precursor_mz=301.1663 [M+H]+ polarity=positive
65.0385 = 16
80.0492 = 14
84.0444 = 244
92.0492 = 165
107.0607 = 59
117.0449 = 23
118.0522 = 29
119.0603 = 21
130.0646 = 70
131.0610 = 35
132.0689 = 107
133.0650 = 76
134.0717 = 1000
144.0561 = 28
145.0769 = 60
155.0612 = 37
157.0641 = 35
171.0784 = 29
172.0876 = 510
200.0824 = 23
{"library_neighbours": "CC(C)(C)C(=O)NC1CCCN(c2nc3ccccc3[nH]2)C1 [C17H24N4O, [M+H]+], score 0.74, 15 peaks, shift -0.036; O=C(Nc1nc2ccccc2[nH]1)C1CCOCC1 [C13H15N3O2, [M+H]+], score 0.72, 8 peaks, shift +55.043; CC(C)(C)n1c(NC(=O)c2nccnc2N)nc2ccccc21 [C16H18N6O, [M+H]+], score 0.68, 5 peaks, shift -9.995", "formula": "C16H20N4O2", "precursor_ion": "C16H21N4O2+", "fragments": "172.0876 C10H10N3+, 134.0717 C7H8N3+, 84.0444 C4H6NO+", "groups": "amide, lactam, benzene ring, imidazole", "smiles": "CC(C)(C)n1c(NC(=O)C2CCC(=O)N2)nc2ccccc21", "instrument": "Bruker timsTOF Pro 2", "collision_energy": "60 eV", "ccs": "170.5"}
